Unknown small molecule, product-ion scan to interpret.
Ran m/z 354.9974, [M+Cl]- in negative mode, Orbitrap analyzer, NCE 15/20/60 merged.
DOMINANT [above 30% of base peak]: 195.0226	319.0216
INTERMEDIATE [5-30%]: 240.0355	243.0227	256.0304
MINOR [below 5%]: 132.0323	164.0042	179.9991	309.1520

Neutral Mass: 320.0289
Fragments: 319.0216 C14H11N2O3S2-, 240.0355 C13H8N2OS-
Formula: C14H12N2O3S2
Groups: aniline nitrogen; benzene ring; furan; thiazole
Smiles: CS(=O)(=O)c1ccc(Nc2nc(-c3ccoc3)cs2)cc1
